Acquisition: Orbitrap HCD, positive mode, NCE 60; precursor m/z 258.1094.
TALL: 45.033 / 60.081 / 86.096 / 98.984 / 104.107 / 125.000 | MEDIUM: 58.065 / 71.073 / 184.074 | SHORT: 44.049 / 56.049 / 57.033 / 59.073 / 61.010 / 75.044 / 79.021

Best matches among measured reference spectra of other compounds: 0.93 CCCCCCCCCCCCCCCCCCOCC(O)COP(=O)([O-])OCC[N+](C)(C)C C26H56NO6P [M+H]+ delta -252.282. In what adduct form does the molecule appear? [M]+. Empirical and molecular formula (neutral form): C8H21NO6P+. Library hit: Choline Alfoscerate. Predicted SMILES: C[N+](C)(C)CCOP(=O)(O)OCC(O)CO. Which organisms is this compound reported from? Homo sapiens, Caenorhabditis elegans.
